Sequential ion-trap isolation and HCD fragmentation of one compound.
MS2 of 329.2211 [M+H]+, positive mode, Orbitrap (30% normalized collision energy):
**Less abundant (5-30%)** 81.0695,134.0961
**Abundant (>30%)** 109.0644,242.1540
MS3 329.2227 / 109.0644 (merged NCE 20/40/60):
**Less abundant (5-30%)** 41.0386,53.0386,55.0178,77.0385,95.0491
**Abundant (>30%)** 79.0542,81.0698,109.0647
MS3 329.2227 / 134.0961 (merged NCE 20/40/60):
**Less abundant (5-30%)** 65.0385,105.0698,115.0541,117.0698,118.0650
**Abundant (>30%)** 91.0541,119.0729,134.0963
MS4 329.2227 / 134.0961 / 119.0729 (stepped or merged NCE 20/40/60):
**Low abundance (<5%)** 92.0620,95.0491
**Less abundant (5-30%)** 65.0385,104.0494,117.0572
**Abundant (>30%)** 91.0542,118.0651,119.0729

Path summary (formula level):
C20H29N2O2+, minus C13H20N2O gives C7H9O+
C20H29N2O2+, minus C11H17NO2 gives C9H12N+, minus CH3 gives C8H9N+
Chemical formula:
C20H28N2O2
What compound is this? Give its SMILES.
C1(C(=O)NCC(c2cccc(C)c2)N2CCOCC2)C2CCCC21
